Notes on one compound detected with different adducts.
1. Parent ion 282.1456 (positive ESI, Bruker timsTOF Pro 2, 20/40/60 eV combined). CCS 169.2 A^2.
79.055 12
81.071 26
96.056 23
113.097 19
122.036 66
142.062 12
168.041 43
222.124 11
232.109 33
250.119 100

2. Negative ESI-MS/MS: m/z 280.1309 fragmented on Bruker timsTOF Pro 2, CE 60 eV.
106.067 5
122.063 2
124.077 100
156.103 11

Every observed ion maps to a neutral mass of 281.1383 from 282.1456 as [M+H]+; 281.1382 from 280.1309 as [M-H]-.
Formula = C13H19N3O4
Fragments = from the [M+H]+ precursor, 250.119 C12H16N3O3+, 232.109 C12H14N3O2+, 168.041 C6H6N3O3+, 122.036 C5H4N3O+, 81.071 C6H9+
Smiles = COC1(C(=O)Nc2ccn(CC(=O)O)n2)CCCCC1
